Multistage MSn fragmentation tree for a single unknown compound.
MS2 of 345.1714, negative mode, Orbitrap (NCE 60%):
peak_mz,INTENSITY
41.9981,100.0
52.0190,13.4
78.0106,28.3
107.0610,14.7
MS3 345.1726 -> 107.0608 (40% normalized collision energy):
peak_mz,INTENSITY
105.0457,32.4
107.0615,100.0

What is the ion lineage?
C21H21N4O- -(C15H14N2O)-> C6H7N2-
Adduct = [M-H]-
Formula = C21H22N4O
Smiles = Cc1ccc(CC(NC(=O)c2n[nH]c3c2CCC3)c2ccccn2)cc1
